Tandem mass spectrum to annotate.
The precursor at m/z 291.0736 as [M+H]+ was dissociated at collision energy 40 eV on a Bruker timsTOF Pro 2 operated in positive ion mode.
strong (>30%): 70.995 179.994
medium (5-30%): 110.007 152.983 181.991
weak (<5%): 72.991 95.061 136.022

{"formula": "C13H14N4S2", "smiles": "c1csc(-c2nc(CNCCn3cccn3)cs2)c1", "name": "[2-(1H-pyrazol-1-yl)ethyl]({[2-(thiophen-2-yl)-1,3-thiazol-4-yl]methyl})amine"}
